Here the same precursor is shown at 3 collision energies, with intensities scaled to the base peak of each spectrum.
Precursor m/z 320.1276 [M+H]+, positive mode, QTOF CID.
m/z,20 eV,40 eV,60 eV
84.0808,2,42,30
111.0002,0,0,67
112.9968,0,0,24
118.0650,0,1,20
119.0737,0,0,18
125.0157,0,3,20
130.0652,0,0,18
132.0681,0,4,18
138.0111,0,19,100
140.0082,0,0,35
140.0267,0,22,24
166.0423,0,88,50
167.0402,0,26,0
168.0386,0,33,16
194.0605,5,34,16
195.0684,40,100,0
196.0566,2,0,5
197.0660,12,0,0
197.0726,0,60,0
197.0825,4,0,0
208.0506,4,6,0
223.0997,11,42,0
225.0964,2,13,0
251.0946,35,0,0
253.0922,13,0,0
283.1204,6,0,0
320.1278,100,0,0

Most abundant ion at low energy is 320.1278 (C15H19ClN5O+); at high energy it is 138.0111 (C7H5ClN+).
Q: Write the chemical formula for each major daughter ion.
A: 251.0946 C13H16ClN2O+; 167.0402 C8H8ClN2+; 140.0267 C7H7ClN+; 138.0111 C7H5ClN+; 132.0681 C8H8N2+; 130.0652 C9H8N+; 125.0157 C7H6Cl+; 119.0737 C8H9N+
Q: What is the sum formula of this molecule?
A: C15H18ClN5O
Q: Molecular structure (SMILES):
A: c1ncnn1C(C)C(=O)N1CCN(c2cccc(Cl)c2)CC1
Q: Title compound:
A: 1-[4-(3-chlorophenyl)piperazin-1-yl]-2-(1H-1,2,4-triazol-1-yl)propan-1-one
